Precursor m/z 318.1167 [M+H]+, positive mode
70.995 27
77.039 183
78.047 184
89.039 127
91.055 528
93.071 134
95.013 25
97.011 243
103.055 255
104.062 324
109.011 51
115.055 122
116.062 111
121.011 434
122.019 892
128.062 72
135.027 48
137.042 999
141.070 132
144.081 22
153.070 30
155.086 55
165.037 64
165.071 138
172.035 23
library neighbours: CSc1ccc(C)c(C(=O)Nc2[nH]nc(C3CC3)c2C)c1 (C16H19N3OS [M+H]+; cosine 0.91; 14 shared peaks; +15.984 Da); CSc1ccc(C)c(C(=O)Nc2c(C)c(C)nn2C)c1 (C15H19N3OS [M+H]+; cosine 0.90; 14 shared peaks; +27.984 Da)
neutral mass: 317.1086
formula: C17H19NO3S
fragments: 137.042 C8H9S+; 122.019 C7H6S+; 121.011 C7H5S+; 103.055 C8H7+; 93.071 C7H9+; 91.055 C7H7+; 78.047 C6H6+; 77.039 C6H5+
groups: amide, thioether, benzene ring, morpholine, furan
smiles: C1COC(c2ccco2)CN1C(=O)c1cc(SC)ccc1C
name: 2-(furan-2-yl)-4-[2-methyl-5-(methylsulfanyl)benzoyl]morpholine
instrument: Bruker timsTOF Pro 2
collision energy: 60 eV
ccs: 172.6
